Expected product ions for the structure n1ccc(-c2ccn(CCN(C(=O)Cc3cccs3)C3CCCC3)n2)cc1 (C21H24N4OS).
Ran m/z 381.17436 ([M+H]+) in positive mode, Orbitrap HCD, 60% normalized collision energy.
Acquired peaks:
mass/charge,Int.
236.11054,4
168.04785,100
146.07128,26
118.06514,3
97.01062,64
69.06979,5
44.04951,8
